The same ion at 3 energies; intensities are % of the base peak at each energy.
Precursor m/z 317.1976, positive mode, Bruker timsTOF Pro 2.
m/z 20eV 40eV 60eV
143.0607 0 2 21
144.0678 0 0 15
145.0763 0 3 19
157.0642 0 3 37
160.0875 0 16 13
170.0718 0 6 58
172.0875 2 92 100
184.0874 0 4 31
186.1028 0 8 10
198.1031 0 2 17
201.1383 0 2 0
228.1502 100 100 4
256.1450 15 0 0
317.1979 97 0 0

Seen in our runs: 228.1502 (C14H18N3+) tops the low-energy scan, 172.0875 (C10H10N3+) tops the high-energy scan.
Which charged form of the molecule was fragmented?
[M+H]+
List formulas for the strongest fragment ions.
256.1450 C15H18N3O+; 228.1502 C14H18N3+; 198.1031 C12H12N3+; 184.0874 C11H10N3+; 172.0875 C10H10N3+; 170.0718 C10H8N3+; 160.0875 C9H10N3+; 145.0763 C9H9N2+
Which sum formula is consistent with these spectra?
C17H24N4O2
SMILES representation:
Cc1cccc2ncnc(NC(CC(C)C)C(=O)NCCO)c12
State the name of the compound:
(2S)-N-(2-hydroxyethyl)-4-methyl-2-[(5-methylquinazolin-4-yl)amino]pentanamide
